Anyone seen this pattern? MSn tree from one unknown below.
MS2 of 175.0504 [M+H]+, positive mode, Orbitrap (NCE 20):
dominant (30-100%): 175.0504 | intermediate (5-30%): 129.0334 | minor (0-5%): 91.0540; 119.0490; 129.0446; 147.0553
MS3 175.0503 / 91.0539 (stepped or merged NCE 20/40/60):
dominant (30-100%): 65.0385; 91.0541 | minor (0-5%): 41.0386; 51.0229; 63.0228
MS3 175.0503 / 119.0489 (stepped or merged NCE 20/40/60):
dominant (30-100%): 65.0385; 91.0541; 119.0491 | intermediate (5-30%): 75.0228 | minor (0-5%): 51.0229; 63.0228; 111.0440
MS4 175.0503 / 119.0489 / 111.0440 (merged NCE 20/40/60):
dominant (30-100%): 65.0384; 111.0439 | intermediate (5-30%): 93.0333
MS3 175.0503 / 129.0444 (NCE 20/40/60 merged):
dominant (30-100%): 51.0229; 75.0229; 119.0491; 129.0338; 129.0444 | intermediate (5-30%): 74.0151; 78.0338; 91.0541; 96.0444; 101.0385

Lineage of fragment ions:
C9H7N2O2+, minus CN2O gives C8H7O+
C9H7N2O2+, minus CH2O2 gives C8H5N2+
formula: C9H6N2O2
name: cinnoline-3-carboxylic acid
smiles: O=C(O)c1cc2ccccc2nn1
